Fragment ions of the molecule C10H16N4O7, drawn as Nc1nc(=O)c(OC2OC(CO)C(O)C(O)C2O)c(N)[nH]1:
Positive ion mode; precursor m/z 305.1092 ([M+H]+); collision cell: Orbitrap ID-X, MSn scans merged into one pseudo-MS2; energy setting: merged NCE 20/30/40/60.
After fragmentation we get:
high: [45.0447, 143.0561 [C4H7N4O2+]]
mid: [43.0291, 87.0663]
low: [60.0555, 73.0395, 305.1094 [C10H17N4O7+]]
